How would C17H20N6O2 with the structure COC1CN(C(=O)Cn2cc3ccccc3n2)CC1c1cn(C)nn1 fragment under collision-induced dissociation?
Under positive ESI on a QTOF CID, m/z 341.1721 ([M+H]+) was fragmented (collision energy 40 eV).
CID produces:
77.040 53 C6H5+
80.051 66 C5H6N+
82.066 59 C5H8N+
94.066 159 C6H8N+
103.055 126
104.051 86
108.069 80 C6H8N2+
121.077 351 C7H9N2+
124.076 81 C7H10NO+
126.092 62 C7H12NO+
131.061 999 C8H7N2+
135.092 99
159.056 261 C9H7N2O+
183.125 106 C8H15N4O+
223.120 148 C10H15N4O2+
228.114 72 C13H14N3O+
CCS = 176.5
